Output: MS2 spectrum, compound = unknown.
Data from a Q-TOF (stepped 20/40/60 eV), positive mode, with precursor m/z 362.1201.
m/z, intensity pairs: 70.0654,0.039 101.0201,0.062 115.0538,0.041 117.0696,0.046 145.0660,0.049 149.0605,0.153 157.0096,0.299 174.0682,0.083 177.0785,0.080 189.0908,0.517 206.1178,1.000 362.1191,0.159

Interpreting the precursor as [M+H]+ gives M = 362.1201 - 1.0073, i.e. 361.1128 Da.
formula_candidates=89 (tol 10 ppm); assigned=C19H17F2NO4; error=+0.7 ppm; rdbe=11
Assign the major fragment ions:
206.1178 C12H16NO2+, loss of C7H2F2O2
189.0908 C12H13O2+, loss of C7H5F2NO2
177.0785 C10H11NO2+, loss of C9H7F2O2
157.0096 C7H3F2O2+, loss of C12H15NO2
117.0696 C9H9+, loss of C10H9F2NO4
115.0538 C9H7+, loss of C10H11F2NO4
101.0201 C5H3F2+, loss of C14H15NO4
70.0654 C4H8N+, loss of C15H10F2O4
Matched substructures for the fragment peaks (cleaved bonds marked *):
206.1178 *NC(c1ccc2c(c1)OCCO2)C1CC1
189.0908 *C(c1ccc2c(c1)OCCO2)C1CC1
157.0096 *C(=O)c1c(O)cc(F)cc1F
70.0654 *NC(*)C1CC1
Annotated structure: N-[cyclopropyl(2,3-dihydro-1,4-benzodioxin-6-yl)methyl]-2,4-difluoro-6-hydroxybenzamide (C19H17F2NO4), c1(O)cc(F)cc(F)c1C(=O)NC(c1ccc2c(c1)OCCO2)C1CC1
